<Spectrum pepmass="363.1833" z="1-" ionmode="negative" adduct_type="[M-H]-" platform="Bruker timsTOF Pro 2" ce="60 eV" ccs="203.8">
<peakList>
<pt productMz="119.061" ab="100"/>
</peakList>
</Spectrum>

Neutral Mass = 364.1899
Candidate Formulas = C21H24N4O2 (+1.8 ppm), C17H32O6S (-3.8 ppm), C14H29FN6S2 (+7.3 ppm); 50 CHNOPSFCl formulas within 10 ppm
Formula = C21H24N4O2
Smiles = Cc1ccc(C(=O)N2CCC(NC(=O)c3cnc(C4CC4)nc3)CC2)cc1
